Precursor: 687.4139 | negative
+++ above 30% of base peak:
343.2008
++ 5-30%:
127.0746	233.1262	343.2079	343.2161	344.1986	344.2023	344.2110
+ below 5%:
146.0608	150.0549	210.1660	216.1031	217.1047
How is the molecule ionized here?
[2M-H]-
Composition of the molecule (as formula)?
C20H28N2O3
Calculate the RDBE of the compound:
8
Inferred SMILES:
Cc1ccc(O)c(C(=O)N2CCC(NC(=O)C3CCCCC3)CC2)c1
MS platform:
Bruker timsTOF Pro 2
CE:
60 eV
Collision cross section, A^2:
266.3
